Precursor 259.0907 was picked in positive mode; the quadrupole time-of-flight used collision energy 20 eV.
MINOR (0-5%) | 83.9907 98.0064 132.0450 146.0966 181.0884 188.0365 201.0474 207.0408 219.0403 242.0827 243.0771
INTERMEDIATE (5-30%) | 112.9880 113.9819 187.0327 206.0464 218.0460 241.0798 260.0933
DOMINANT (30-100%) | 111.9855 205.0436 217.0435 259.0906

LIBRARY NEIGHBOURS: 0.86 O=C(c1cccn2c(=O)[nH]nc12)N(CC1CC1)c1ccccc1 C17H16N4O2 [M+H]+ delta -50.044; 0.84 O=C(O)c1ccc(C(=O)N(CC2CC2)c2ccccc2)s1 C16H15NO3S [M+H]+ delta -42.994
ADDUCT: [M+H]+
CANDIDATE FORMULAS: C11H15FN2O2S (-1.6 ppm), C14H14N2OS (+2.9 ppm), C12H19O2PS (-3.5 ppm), C12H16FO3P (+5.1 ppm), C9H14F4N2S (+7.9 ppm); 27 CHNOPSFCl formulas within 10 ppm
FORMULA: C14H14N2OS
FRAGMENTS: 241.0798 C14H13N2S+; 217.0435 C11H9N2OS+; 205.0436 C10H9N2OS+; 187.0327 C10H7N2S+; 111.9855 C4H2NOS+
SMILES: C=CCCc1ccccc1NC(=O)c1cscn1
